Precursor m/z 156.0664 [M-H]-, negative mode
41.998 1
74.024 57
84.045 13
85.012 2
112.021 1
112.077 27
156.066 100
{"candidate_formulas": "C7H11NO3 (-1.4 ppm)", "formula": "C7H11NO3", "fragments": "112.077 C6H10NO-, 84.045 C4H6NO-, 74.024 C2H4NO2-", "diagnostic_ions": "74.024 = glycinate", "rdbe": "3", "groups": "carboxylic acid, amide", "smiles": "O=C(O)CNC(=O)C1CCC1", "instrument": "Orbitrap ID-X, MSn scans merged into one pseudo-MS2", "collision_energy": "merged NCE 20/30/40/60"}
